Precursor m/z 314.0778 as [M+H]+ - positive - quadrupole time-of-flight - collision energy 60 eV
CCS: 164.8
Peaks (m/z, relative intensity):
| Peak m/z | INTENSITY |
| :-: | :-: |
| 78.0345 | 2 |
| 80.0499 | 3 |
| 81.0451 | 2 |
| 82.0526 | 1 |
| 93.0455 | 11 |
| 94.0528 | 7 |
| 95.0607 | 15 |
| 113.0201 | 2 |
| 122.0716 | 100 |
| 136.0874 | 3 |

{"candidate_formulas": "C13H13F2N3O2S (+2.8 ppm), C10H12ClN7O3 (+4.8 ppm), C14H14F2NO3P (+8.3 ppm); 58 CHNOPSFCl formulas within 10 ppm", "formula": "C13H13F2N3O2S", "precursor_ion": "C13H14F2N3O2S+", "fragments": "122.0716 C6H8N3+; 95.0607 C5H7N2+; 94.0528 C5H6N2+", "smiles": "CCN(c1ccc(C)nn1)S(=O)(=O)c1ccc(F)c(F)c1"}
